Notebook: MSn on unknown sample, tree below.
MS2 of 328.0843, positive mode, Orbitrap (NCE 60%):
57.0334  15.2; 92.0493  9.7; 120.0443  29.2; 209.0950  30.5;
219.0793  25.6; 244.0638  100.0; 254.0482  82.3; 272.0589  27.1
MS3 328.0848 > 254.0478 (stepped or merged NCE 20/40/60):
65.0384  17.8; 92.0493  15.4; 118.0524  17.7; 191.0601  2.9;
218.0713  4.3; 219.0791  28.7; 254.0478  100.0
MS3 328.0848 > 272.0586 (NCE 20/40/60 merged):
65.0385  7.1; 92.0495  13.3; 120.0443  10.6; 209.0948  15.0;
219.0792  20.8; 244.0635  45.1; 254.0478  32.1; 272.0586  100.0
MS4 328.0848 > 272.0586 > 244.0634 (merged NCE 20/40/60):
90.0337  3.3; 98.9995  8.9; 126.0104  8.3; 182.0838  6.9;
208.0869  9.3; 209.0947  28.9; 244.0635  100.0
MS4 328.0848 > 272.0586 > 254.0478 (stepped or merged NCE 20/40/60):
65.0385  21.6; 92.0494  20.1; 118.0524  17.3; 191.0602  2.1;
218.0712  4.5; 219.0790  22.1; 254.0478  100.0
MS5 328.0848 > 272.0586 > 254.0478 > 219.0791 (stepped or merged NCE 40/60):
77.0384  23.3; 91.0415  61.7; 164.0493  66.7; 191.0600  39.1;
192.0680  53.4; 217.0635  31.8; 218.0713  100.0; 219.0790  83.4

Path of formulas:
C17H15ClN3O2+ -(C3H6O2)-> C14H9ClN3+
C17H15ClN3O2+ -(C3H4O)-> C14H11ClN3O+ -(CO)-> C13H11ClN3+
C17H15ClN3O2+ -(C3H4O)-> C14H11ClN3O+ -(H2O)-> C14H9ClN3+ -(Cl)-> C14H9N3+
- In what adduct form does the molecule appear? [M+H]+
- Formula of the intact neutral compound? C17H14ClN3O2
- Proposed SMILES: CCC(=O)Nc1ccccc1-c1nc2cc(Cl)ccc2[nH]c1=O
